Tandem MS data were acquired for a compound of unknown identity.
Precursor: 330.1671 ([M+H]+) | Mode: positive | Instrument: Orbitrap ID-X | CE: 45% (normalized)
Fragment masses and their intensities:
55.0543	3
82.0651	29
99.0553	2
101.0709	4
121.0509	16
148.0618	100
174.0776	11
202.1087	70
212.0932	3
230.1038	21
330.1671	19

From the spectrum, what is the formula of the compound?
C15H19N7O2
SMILES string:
C1CC(C(=O)N2CCNC(=O)C2)CCN1c1ccc2nncn2n1
